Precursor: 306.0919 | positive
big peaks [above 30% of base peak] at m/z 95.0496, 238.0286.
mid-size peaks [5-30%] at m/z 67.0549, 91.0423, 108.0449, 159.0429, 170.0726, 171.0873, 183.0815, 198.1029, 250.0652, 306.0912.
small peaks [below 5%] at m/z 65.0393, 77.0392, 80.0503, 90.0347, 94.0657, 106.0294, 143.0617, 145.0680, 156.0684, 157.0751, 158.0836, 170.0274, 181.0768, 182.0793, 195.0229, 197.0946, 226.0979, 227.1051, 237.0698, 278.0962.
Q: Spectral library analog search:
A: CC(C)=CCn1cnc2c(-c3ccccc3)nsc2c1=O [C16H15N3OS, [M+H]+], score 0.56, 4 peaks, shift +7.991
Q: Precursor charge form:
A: [M+H-CH3OH]+
Q: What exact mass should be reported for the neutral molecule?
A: 337.1096
Q: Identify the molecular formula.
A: C15H19N3O4S
Q: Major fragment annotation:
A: 250.0652 C11H12N3O2S+, 238.0286 C9H8N3O3S+, 198.1029 C12H12N3+, 170.0726 C10H8N3+, 158.0836 C10H10N2+, 94.0657 C6H8N+, 91.0423 C6H5N+, 67.0549 C5H7+
Q: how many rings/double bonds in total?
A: 8
Q: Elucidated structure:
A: c1c(NS(C)(=O)=O)cccc1-c1noc(C(C)(OC)C2CC2)n1
Q: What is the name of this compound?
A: N-{3-[5-(1-cyclopropyl-1-methoxyethyl)-1,2,4-oxadiazol-3-yl]phenyl}methanesulfonamide
Q: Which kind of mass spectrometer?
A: Bruker timsTOF Pro 2
Q: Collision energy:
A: stepped 20/40/60 eV
Q: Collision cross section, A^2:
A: 169.3
